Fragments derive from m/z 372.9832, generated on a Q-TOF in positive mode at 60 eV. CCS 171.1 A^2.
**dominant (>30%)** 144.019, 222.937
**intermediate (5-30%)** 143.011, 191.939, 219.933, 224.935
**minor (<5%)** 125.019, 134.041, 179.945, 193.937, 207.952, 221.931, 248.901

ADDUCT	[M+H]+
FORMULA	C11H12BrF3N2O2S
FRAGMENTS	222.937 C7H3BrF3+, 144.019 C7H3F3+, 143.011 C7H2F3+
SMILES	NC1CCN(S(=O)(=O)c2ccc(Br)cc2C(F)(F)F)C1
